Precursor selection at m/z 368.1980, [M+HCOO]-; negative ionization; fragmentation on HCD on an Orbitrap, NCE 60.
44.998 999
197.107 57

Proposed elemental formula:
C20H25N3O
What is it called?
N-cyclohexyl-N'-{3-[2-(2-pyridinyl)ethyl]phenyl}urea
Q: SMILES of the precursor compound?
O=C(Nc1cccc(CCc2ccccn2)c1)NC1CCCCC1
